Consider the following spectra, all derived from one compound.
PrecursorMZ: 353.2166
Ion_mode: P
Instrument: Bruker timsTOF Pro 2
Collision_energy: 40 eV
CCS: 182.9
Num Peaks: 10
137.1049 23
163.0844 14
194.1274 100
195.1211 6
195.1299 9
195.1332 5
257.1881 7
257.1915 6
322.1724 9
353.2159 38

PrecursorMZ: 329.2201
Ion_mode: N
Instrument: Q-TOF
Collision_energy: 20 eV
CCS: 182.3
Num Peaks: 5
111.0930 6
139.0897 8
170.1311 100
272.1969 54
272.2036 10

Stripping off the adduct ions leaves 330.2274 from 353.2166 as [M+Na]+; 330.2274 from 329.2201 as [M-H]-.
Formula	C15H30N4O4
Fragments	from the [M+Na]+ precursor, 322.1724 C14H25N3NaO4+; 257.1881 C13H25N2O3+; 194.1274 C8H17N3NaO+; 163.0844 C7H12N2NaO+; 137.1049 C6H14N2Na+
Smiles	CNC(=O)NCC1CCCCN1C(=O)NC(CCOC)COC
Name	N-(1,4-dimethoxybutan-2-yl)-2-{[(methylcarbamoyl)amino]methyl}piperidine-1-carboxamide
